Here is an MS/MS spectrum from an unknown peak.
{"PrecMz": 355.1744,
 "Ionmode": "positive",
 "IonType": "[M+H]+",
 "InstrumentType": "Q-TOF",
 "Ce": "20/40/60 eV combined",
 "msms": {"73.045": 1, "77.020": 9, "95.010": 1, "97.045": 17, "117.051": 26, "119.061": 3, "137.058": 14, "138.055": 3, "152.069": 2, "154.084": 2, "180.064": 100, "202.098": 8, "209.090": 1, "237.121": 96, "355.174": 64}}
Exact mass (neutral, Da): 354.1667. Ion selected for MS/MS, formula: C17H22F3N4O+. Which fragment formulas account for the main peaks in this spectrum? 237.121 C10H16F3N2O+, 180.064 C7H9F3NO+, 137.058 C6H8F3+, 117.051 C6H7F2+, 97.045 C6H6F+. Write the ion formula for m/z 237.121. C10H16F3N2O+. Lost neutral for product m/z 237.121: C7H6N2. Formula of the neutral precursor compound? C17H21F3N4O. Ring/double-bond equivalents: 8. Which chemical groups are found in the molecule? urea, benzene ring, piperidine, imidazole, trifluoromethyl. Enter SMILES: O=C(NCCCn1cnc2ccccc21)N1CCCC(C(F)(F)F)C1.
